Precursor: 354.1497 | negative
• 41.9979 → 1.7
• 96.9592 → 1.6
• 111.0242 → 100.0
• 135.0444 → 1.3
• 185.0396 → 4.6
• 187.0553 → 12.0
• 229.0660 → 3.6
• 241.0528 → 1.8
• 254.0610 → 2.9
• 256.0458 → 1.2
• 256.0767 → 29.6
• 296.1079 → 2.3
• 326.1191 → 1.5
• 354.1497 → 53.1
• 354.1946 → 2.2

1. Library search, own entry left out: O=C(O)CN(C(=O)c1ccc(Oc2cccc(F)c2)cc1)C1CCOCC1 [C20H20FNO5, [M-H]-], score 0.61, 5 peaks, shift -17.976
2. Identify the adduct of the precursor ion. [M-H]-
3. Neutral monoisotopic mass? 355.1584
4. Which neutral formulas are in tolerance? C16H23ClFN5O (-1.5 ppm), C17H21N7S (-2.6 ppm), C19H21F4NO (+3.0 ppm), C21H22FNO3 (-3.9 ppm); 31 CHNOPSFCl formulas within 5 ppm
5. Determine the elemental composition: C21H22FNO3
6. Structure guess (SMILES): O=C(NC1CCC12CCOCC2)c1cccc(Oc2ccc(F)cc2)c1
7. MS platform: Orbitrap ID-X
8. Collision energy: NCE 20/45/60 merged
